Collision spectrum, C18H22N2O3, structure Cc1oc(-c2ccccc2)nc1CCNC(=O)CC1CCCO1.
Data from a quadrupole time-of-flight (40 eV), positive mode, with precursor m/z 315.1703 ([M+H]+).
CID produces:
71.0495 28 C4H7O+
77.0388 3 C6H5+
83.0495 100 C5H7O+
101.0599 7 C5H9O2+
104.0497 21 C7H6N+
105.0340 49
113.0601 4 C6H9O2+
121.0286 18
144.0809 7 C10H10N+
174.0921 61 C11H12NO+
186.0921 73 C12H12NO+
203.1181 24 C12H15N2O+
229.0976 5 C13H13N2O2+
